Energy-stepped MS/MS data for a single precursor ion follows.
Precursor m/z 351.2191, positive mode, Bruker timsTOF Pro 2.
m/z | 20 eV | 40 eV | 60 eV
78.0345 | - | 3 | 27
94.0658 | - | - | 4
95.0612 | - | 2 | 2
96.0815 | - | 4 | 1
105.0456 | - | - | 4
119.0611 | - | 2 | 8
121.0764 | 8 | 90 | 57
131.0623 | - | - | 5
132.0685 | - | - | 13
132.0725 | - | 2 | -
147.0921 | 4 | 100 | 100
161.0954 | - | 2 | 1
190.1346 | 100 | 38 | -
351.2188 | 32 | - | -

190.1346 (C11H16N3+) rules the low-energy spectrum, and 147.0921 (C9H11N2+) rules the high-energy one.
Question: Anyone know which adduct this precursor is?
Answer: [M+H]+
Question: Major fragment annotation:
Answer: 190.1346 C11H16N3+, 147.0921 C9H11N2+, 132.0685 C8H8N2+, 121.0764 C7H9N2+, 78.0345 C5H4N+
Question: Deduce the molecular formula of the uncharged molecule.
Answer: C21H26N4O
Question: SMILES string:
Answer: c1cccc2c1N(C(=O)C(C)N1CCN(c3ccccn3)CC1)CCC2
